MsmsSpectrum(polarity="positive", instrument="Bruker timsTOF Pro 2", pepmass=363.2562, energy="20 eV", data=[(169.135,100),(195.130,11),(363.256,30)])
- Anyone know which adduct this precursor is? [M+H]+
- Peak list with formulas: 195.130 C11H16FN2+; 169.135 C9H17N2O+
- Assigned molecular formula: C20H31FN4O
- Anyone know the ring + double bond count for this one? 7
- What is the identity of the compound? 4-(2-fluorophenyl)-2-methyl-N-(1-propylpiperidin-4-yl)piperazine-1-carboxamide
- Candidate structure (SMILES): CCCN1CCC(NC(=O)N2CCN(c3ccccc3F)CC2C)CC1
